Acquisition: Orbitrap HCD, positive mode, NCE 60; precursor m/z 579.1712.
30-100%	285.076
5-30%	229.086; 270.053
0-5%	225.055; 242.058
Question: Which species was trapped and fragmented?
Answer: [M+H]+
Question: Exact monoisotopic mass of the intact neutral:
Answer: 578.1636
Question: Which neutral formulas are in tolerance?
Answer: C34H27ClF4O2 (+0.6 ppm), C27H30O14 (+0.6 ppm), C21H40ClN2O8PS2 (-2.2 ppm), C32H27ClN6OS (-2.8 ppm), C20H30ClF2N10O2PS (-5.0 ppm); 396 CHNOPSFCl formulas within 5 ppm
Question: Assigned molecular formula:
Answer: C27H30O14
Question: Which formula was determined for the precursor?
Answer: C27H31O14+
Question: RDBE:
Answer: 13
Question: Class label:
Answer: Phenylpropanoids and polyketides > Isoflavonoids
Question: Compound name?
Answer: 6''-O-xylosyl-glycitin
Question: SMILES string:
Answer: COc1cc2c(=O)c(-c3ccc(O)cc3)coc2cc1OC1OC(COC2OCC(O)C(O)C2O)C(O)C(O)C1O
